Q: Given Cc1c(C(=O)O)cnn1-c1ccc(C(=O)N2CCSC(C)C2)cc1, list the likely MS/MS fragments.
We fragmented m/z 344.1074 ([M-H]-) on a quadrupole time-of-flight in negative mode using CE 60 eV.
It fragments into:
**High (above 30% of base peak)** 116.054 [C5H10NS-]	92.051 [C6H6N-]
**Mid (5-30%)** 235.091	175.088 [C10H11N2O-]	157.076 [C10H9N2-]
**Low (below 5%)** 240.113 [C14H14N3O-]	161.072 [C9H9N2O-]	156.070	156.067	155.061 [C10H7N2-]	148.079	119.033	117.044	81.045 [C4H5N2-]
CCS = 198.0
